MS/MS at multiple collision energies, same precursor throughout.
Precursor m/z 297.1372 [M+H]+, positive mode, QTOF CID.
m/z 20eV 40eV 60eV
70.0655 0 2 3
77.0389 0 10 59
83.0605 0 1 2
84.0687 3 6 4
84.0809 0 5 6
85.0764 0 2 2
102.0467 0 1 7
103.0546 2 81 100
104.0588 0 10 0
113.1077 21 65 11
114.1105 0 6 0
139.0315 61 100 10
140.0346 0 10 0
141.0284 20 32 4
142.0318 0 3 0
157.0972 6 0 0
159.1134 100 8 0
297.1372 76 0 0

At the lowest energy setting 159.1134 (C7H15N2O2+) is the base peak; at the highest, 103.0546 (C8H7+) is.
1. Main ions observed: 159.1134 C7H15N2O2+, 139.0315 C8H8Cl+, 113.1077 C6H13N2+, 103.0546 C8H7+, 77.0389 C6H5+
2. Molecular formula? C15H21ClN2O2
3. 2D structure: CC(C(=O)O)N1CCN(C(C)c2ccccc2Cl)CC1
